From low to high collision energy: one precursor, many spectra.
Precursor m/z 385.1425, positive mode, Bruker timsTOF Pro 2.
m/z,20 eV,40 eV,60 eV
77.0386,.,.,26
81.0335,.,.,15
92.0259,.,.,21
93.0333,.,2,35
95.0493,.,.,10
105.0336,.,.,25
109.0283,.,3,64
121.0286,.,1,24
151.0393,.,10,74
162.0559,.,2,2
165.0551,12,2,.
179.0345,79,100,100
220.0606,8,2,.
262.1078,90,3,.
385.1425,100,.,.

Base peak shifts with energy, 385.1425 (C17H25N2O6S+) first, then 179.0345 (C9H7O4+) at the top of the ramp.
Selected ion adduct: [M+H]+. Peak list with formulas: 262.1078 C14H16NO4+, 179.0345 C9H7O4+, 165.0551 C9H9O3+, 151.0393 C8H7O3+, 121.0286 C7H5O2+, 105.0336 C7H5O+, 93.0333 C6H5O+, 92.0259 C6H4O+. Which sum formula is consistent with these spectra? C17H24N2O6S. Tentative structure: CCS(=O)(=O)N(C)C1CCN(C(=O)c2cccc(OCC(=O)O)c2)CC1.
